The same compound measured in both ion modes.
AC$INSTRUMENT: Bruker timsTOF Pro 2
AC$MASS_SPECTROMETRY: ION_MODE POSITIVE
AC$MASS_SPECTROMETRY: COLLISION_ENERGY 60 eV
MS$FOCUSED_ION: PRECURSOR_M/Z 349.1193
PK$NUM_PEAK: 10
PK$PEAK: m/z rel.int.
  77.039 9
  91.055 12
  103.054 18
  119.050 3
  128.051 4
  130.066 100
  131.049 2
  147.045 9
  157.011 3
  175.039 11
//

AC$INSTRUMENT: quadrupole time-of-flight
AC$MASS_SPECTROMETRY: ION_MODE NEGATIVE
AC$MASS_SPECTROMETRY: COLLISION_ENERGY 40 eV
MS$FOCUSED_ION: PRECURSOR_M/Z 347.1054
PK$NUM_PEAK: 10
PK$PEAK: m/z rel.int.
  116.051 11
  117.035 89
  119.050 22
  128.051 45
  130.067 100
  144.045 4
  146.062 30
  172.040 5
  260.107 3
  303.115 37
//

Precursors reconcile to 348.1120 from 349.1193 as [M+H]+, 348.1127 from 347.1054 as [M-H]-.
Formula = C20H16N2O4
Fragments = from the [M+H]+ precursor, 175.039 C10H7O3+; 130.066 C9H8N+; 103.054 C8H7+; 91.055 C7H7+; 77.039 C6H5+
Smiles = O=C(Cc1c[nH]c2ccccc12)NCc1c(C(=O)O)oc2ccccc12
Name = 3-{[2-(1H-indol-3-yl)acetamido]methyl}-1-benzofuran-2-carboxylic acid
